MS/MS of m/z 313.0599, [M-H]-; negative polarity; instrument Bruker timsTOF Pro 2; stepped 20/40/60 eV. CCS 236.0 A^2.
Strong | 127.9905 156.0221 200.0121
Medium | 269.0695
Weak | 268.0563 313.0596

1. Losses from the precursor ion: CO2 (carbon dioxide) to 269.0695
2. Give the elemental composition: C13H15ClN2O5
3. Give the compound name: 4-(5-chloro-6-ethoxypyridine-3-carbonyl)morpholine-3-carboxylic acid
4. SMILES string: CCOc1ncc(C(=O)N2CCOCC2C(=O)O)cc1Cl
